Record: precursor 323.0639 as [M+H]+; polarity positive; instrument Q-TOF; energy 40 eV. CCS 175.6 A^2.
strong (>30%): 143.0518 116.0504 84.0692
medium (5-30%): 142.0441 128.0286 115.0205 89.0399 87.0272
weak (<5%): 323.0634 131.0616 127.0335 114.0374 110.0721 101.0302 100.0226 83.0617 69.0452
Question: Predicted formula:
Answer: C13H14N4O2S2
Question: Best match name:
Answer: 5-cyano-2-methyl-N-[5-(propan-2-yl)-1,3,4-thiadiazol-2-yl]benzene-1-sulfonamide
Question: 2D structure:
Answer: Cc1ccc(C#N)cc1S(=O)(=O)Nc1nnc(C(C)C)s1
